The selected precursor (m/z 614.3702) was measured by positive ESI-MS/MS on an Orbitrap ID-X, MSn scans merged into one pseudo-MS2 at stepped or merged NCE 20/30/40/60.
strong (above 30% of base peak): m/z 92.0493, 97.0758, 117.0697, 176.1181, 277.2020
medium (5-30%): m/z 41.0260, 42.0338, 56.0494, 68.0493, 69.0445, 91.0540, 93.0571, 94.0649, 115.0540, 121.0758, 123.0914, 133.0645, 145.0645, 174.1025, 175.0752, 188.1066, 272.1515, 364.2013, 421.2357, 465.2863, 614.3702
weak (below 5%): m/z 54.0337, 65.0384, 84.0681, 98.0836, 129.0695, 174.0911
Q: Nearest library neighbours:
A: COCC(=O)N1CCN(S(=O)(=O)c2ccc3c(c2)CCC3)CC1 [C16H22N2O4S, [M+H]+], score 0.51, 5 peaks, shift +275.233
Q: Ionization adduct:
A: [M+H]+
Q: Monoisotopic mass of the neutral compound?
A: 613.3628
Q: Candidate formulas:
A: C36H47N5O4 (+0.2 ppm), C34H55ClF2NO2P (+0.4 ppm), C29H53ClN7O3P (-1.1 ppm), C21H51F3N9O6P (-3.7 ppm), C31H53F2N5OS2 (-5.0 ppm); 123 CHNOPSFCl formulas within 5 ppm
Q: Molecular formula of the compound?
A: C36H47N5O4
Q: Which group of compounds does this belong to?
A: Carboxylic acids and derivatives / Amino acids, peptides, and analogues
Q: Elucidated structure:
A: CC(C)(C)NC(=O)C1CN(Cc2cccnc2)CCN1CC(O)CC(Cc1ccccc1)C(=O)NC1c2ccccc2CC1O
Q: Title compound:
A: indinavir
